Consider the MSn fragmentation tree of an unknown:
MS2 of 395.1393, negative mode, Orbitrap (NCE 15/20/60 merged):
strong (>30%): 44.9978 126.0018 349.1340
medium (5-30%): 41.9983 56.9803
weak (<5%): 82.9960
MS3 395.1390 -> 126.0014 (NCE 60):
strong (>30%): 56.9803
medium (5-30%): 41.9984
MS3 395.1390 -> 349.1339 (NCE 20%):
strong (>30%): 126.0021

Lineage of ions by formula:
C17H23N4O5S- -(C12H19N3O4)-> C5H4NOS-
C17H23N4O5S- -(CH2O2)-> C16H21N4O3S-
1. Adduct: [M+HCOO]-
2. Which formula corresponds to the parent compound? C16H22N4O3S
3. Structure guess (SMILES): CN1CCC(N2CCC(NC(=O)c3ccc(C(N)=O)s3)CC2)C1=O
